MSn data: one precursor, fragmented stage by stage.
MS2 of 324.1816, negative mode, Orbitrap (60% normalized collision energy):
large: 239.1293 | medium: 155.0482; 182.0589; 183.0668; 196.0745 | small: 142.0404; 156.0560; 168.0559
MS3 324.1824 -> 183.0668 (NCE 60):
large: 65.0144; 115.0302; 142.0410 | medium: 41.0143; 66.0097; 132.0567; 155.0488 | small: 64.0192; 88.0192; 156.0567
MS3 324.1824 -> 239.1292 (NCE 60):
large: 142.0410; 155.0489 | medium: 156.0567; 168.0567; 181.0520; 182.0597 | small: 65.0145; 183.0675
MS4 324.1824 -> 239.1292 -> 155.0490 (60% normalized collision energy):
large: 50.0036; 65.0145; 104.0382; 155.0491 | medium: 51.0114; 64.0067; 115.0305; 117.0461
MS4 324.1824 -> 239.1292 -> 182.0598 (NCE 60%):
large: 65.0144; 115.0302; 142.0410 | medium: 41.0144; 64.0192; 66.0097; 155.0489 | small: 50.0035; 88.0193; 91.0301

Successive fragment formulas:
C18H22N5O- -(C8H15NO)-> C10H7N4-
C18H22N5O- -(C4H7NO)-> C14H15N4- -(C4H9)-> C10H6N4-
Adduct	[M-H]-
Formula	C18H23N5O
Smiles	c12ccccc1nc1c(C(=O)NCCC)c(N)n(CC(C)C)c1n2
